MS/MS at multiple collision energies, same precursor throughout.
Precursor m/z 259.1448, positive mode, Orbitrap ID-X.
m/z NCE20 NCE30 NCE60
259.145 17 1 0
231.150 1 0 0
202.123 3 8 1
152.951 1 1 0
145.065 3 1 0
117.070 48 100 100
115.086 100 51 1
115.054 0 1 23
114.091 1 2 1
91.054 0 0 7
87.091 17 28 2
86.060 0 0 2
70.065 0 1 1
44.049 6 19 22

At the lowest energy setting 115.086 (C5H11N2O+) is the base peak; at the highest, 117.070 (C9H9+) is.
ADDUCT	[M+H]+
FRAGMENTS	117.070 C9H9+; 115.086 C5H11N2O+; 115.054 C9H7+; 87.091 C4H11N2+; 44.049 C2H6N+
FORMULA	C15H18N2O2
SMILES	O=C1CN(C(=O)C2Cc3ccccc3C2)CCCN1
